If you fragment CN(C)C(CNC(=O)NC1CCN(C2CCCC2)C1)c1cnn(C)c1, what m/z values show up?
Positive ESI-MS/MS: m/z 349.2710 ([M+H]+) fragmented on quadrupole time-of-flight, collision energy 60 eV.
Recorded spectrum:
strong (>30%): 70.0651 110.0965 112.1123 113.0711 165.1029
medium (5-30%): 68.0489 82.0657 83.0601 87.0901 95.0600 105.0451 124.0872 133.0776 135.0911 147.0931 150.0654
Collision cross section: 189.1
